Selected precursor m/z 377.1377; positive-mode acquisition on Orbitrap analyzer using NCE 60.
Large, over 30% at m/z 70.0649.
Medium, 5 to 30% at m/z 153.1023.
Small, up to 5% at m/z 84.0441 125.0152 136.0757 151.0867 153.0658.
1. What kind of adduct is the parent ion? [M+H]+
2. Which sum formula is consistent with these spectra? C18H21ClN4O3
3. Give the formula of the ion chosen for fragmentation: C18H22ClN4O3+
4. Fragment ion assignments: 153.1023 C8H13N2O+, 84.0441 C4H6NO+, 70.0649 C4H8N+
5. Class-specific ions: 125.0152 = chlorobenzyl, 70.0649 = pyrrolinium (proline/pyrrolidine immonium)
6. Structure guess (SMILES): Cc1cc(C2CCCN2C(=O)CNC(=O)NCc2ccc(Cl)cc2)no1
